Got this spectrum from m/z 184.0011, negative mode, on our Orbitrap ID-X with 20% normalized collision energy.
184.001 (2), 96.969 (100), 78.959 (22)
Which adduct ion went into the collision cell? [M-H]-. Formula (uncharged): C3H8NO6P. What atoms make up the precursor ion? C3H7NO6P-. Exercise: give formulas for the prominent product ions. 96.969 H2O4P-; 78.959 O3P-. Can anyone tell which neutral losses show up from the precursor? C3H5NO2 (a serine residue) to 96.969. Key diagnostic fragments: 96.969 = dihydrogen phosphate; 78.959 = metaphosphate. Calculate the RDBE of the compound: 1. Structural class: Organic acids and derivatives > Carboxylic acids and derivatives > Amino acids, peptides, and analogues. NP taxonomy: Amino acids and Peptides > Small peptides. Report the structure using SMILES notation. NC(COP(=O)(O)O)C(=O)O. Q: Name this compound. dl-O-Phosphoserine. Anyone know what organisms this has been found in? Escherichia coli, Homo sapiens, Caenorhabditis elegans and 1 more.
